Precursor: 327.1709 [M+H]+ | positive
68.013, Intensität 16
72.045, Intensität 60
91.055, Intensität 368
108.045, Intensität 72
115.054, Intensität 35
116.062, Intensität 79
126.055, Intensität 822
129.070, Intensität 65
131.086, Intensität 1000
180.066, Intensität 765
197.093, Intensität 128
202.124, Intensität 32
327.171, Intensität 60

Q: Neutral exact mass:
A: 326.1630
Q: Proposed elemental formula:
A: C19H22N2O3
Q: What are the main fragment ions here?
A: 197.093 C9H13N2O3+, 180.066 C9H10NO3+, 131.086 C10H11+, 126.055 C6H8NO2+, 91.055 C7H7+
Q: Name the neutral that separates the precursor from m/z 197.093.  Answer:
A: C10H10
Q: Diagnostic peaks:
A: 91.055 = benzyl/tropylium
Q: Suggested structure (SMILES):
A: Cc1cc(O)cc(=O)n1CCC(=O)NC1c2ccccc2CC1C
Q: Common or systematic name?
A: 3-(4-hydroxy-6-methyl-2-oxo-1,2-dihydropyridin-1-yl)-N-(2-methyl-2,3-dihydro-1H-inden-1-yl)propanamide
Q: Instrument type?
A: Bruker timsTOF Pro 2
Q: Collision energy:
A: stepped 20/40/60 eV
Q: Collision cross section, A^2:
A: 183.3
